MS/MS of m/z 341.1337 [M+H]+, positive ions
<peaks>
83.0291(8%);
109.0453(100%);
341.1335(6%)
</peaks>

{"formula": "C16H21FN2O3S", "diagnostic_ions": "109.0453 = fluorobenzyl", "smiles": "CCCCN(Cc1ccccc1F)S(=O)(=O)Cc1cc(C)on1", "name": "N-butyl-N-[(2-fluorophenyl)methyl]-1-(5-methyl-1,2-oxazol-3-yl)methanesulfonamide", "instrument": "Bruker timsTOF Pro 2", "collision_energy": "20/40/60 eV combined", "ccs": "178.7"}
